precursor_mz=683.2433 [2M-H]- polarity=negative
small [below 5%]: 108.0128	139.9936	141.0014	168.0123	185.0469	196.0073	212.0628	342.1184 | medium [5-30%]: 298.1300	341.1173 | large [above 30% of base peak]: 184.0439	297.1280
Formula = C15H22N2O5S
Rdbe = 6
Smiles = CN(C)S(=O)(=O)c1ccc(C(=O)NC(C(=O)O)C(C)(C)C)cc1
Instrument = Bruker timsTOF Pro 2
Collision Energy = 60 eV
Ccs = 241.8
